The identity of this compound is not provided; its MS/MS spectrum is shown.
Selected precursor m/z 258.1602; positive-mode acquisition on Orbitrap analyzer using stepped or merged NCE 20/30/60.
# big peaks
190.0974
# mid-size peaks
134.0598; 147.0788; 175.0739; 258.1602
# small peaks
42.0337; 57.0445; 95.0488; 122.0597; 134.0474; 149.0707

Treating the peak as [M+H]+ leaves a neutral of 258.1602 - 1.0073 = 257.1529 Da.
The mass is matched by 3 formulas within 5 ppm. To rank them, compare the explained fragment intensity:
C15H19N3O +0.4 ppm, 100%
C7H21ClFN7 -0.7 ppm, 6%
C12H20FN3O2 -4.0 ppm, 5%
Since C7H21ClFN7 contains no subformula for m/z 95.0488, and C15H19N3O yields C6H7O+, the latter is preferred.
Formula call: C15H19N3O | +0.4 ppm | RDBE 8
Interpretation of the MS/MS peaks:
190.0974 C10H12N3O+, loss of C5H8
175.0739 C9H9N3O+, loss of C6H11
147.0788 C8H9N3+, loss of C7H11O
Bond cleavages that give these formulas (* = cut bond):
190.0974 *n1nc(C)nc1-c1ccc(OC)cc1
We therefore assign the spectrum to COc1ccc(-c2nc(C)nn2C2CCCC2)cc1, a compound of formula C15H19N3O.
